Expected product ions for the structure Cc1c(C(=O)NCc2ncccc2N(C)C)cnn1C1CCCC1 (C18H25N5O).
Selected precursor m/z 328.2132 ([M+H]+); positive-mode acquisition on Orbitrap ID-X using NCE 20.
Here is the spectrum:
[109.0397, 34] [C5H5N2O+] [123.0915, 245] [C7H11N2+] [135.0915, 999] [C8H11N2+] [177.1023, 639] [C10H13N2O+]
[178.0976, 57] [C9H12N3O+] [190.0974, 29] [C10H12N3O+] [328.2131, 610] [C18H26N5O+]
